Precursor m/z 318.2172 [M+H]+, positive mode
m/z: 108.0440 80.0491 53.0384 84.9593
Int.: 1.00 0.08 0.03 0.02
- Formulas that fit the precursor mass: C8H25F2N9O2 (0.0 ppm), C18H27N3O2 (-1.3 ppm), C13H28ClN7 (+1.4 ppm), C11H24FN9O (+3.6 ppm); 7 CHNOPSFCl formulas within 5 ppm
- What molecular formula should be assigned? C18H27N3O2
- Can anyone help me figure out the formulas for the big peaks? 108.0440 C6H6NO+; 80.0491 C5H6N+; 53.0384 C4H5+
- Give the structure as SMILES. O=C(NC1CCN(Cc2ccc(OCCC)nc2)C1)C1CCC1
- Compound: N-{1-[(6-PROPOXYPYRIDIN-3-YL)METHYL]PYRROLIDIN-3-YL}CYCLOBUTANECARBOXAMIDE
- Instrument: Orbitrap ID-X
- Collision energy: NCE 60
